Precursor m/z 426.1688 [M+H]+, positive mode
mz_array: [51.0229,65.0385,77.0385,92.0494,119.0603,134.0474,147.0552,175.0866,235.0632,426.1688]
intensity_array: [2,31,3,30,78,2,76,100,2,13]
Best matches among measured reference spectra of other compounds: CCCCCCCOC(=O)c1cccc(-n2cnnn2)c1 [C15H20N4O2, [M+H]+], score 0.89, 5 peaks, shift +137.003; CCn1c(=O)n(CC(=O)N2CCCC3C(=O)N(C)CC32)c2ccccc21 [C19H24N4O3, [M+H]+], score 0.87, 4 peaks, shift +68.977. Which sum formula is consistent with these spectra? C22H24ClN5O2. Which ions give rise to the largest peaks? 175.0866 C10H11N2O+; 147.0552 C8H7N2O+; 119.0603 C7H7N2+; 65.0385 C5H5+. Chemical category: Benzimidazoles. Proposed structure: O=c1[nH]c2ccccc2n1CCCN1CCC(n2c(=O)[nH]c3cc(Cl)ccc32)CC1. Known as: domperidone. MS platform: Orbitrap ID-X, MSn scans merged into one pseudo-MS2. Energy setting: merged NCE 20/40/45/60.
